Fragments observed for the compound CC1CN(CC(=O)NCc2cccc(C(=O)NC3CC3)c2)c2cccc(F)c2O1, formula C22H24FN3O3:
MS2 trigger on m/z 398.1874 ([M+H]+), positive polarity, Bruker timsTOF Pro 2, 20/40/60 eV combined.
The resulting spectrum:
pic 180.0829 / 999
pic 341.1309 / 400
pic 164.0516 / 150
pic 398.1882 / 135
pic 178.0672 / 117
pic 165.0593 / 106
pic 138.0356 / 95
pic 152.0517 / 94
pic 313.1353 / 55
pic 111.0245 / 23
pic 140.0511 / 20
CCS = 188.8
